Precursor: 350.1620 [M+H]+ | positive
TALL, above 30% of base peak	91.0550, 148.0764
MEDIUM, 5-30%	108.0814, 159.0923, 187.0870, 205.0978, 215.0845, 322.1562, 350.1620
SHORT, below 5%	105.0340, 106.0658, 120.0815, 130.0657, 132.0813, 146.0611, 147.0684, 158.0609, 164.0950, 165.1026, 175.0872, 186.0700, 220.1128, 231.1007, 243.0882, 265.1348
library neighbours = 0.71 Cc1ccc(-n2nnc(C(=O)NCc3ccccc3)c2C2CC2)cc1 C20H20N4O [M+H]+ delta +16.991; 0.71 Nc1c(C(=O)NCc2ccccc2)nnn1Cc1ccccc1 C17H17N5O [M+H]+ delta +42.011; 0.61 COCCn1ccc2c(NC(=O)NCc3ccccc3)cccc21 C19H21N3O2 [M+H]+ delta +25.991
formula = C19H19N5O2
smiles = O=C(CNC(=O)Cn1cc(-c2ccccc2)nn1)NCc1ccccc1
instrument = Bruker timsTOF Pro 2
collision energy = 20 eV
ccs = 189.0
